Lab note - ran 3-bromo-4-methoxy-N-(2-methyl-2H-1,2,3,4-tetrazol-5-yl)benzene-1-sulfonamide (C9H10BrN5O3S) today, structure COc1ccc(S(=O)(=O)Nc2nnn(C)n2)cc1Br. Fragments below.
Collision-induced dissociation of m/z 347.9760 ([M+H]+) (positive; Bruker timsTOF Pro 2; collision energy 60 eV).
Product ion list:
76.032; 26.6 [C6H4+] / 77.039; 17.9 [C6H5+] / 78.048; 31.7 [C6H6+] / 79.020; 14.5 / 138.986; 12.2 / 142.950; 100.0 [C5H4Br+] / 154.950; 72.5 [C6H4Br+] / 169.937; 93.7 / 170.945; 90.3 [C6H4BrO+] / 185.969; 31.7 / 204.933; 12.5 [C6H6BrOS+] / 232.927; 62.5 [C7H6BrO2S+].
Collision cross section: 168.0
